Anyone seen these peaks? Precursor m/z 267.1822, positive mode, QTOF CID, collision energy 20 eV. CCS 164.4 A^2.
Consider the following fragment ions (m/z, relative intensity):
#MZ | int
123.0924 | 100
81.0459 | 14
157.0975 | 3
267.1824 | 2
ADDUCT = [M+H]+
FORMULA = C13H22N4O2
SMILES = COC1CC(C(N)=O)N(Cc2cnn(C(C)C)c2)C1
